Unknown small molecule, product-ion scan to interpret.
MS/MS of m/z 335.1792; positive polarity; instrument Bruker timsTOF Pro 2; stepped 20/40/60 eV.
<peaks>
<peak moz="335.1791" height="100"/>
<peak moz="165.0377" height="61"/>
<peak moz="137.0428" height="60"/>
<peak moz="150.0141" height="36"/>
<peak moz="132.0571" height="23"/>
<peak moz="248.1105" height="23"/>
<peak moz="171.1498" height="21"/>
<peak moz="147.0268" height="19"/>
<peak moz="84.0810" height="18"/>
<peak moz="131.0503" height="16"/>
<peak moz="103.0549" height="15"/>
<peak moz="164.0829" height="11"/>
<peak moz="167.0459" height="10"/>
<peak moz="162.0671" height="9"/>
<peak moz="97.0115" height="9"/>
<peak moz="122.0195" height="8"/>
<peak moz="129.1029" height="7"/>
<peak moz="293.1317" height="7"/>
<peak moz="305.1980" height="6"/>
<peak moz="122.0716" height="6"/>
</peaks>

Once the [M+H]+ adduct is accounted for, M = 335.1792 - 1.0073 = 334.1719 Da.
There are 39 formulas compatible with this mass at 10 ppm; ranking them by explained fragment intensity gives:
C18H26N2O2S +1.3 ppm, 96%
C11H23FN8OS +5.9 ppm, 86%
C13H27ClN6S +3.8 ppm, 85%
C14H22N8S +9.3 ppm, 84%
C11H26N8S2 -0.8 ppm, 78%
The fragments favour C18H26N2O2S (+1.3 ppm; RDBE 7).
Product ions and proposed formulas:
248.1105 C14H18NOS+, loss of morpholine (C4H9NO)
165.0377 C9H9OS+, loss of C9H18N2O
150.0141 C8H6OS+, loss of C10H21N2O
137.0428 C8H9S+, loss of C10H18N2O2
132.0571 C9H8O+, loss of C9H19N2OS
Bond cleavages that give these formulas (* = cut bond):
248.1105 *C1CN(C(=O)C2CC2c2ccc(C)s2)CC1C
165.0377 *C(=O)C1CC1c1ccc(C)s1
150.0141 *C(=O)C1CC1c1ccc(*)s1
137.0428 *C1CC1c1ccc(C)s1
With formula C18H26N2O2S, the structure that explains the spectrum is Cc1ccc(C2CC2C(=O)N2CC(C)C(N3CCOCC3)C2)s1.
